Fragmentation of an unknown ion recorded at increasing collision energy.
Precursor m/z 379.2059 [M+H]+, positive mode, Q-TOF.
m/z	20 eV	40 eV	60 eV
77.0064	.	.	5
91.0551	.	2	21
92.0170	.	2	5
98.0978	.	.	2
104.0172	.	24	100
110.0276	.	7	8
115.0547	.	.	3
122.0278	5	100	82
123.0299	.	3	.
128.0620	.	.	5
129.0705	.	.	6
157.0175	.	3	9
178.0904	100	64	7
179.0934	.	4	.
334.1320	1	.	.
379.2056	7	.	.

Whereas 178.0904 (C7H16NO2S+) is the most intense fragment under gentle conditions, 104.0172 (C3H6NOS+) prevails under harsh ones.
{"formula": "C20H30N2O3S", "smiles": "CC1(C)CCN(C(=O)NCC2CCCC2c2ccccc2)CCS1(=O)=O"}
